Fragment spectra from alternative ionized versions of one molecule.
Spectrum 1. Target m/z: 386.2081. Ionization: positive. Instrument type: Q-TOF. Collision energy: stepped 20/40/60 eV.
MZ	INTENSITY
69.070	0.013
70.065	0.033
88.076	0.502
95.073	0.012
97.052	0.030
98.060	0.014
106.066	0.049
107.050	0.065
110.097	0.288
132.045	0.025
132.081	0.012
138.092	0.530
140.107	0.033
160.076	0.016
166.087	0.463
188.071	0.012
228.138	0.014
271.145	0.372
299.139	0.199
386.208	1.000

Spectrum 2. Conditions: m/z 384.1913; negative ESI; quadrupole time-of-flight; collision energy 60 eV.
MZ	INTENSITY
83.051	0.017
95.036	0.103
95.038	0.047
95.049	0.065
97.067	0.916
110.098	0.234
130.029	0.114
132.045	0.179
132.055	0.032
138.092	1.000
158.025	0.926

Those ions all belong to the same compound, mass 385.2008 from 386.2081 as [M+H]+, 385.1986 from 384.1913 as [M-H]-.
1. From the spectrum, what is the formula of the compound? C21H27N3O4
2. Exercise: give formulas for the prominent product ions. from the [M+H]+ precursor, 271.145 C16H19N2O2+, 166.087 C9H12NO2+, 138.092 C8H12NO+, 110.097 C7H12N+, 88.076 C4H10NO+
3. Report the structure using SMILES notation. Cc1nc(CC(C)C)oc1C(=O)Nc1ccc(CC(=O)N2CCOCC2)cc1
4. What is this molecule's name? 4-methyl-2-(2-methylpropyl)-N-{4-[2-(morpholin-4-yl)-2-oxoethyl]phenyl}-1,3-oxazole-5-carboxamide
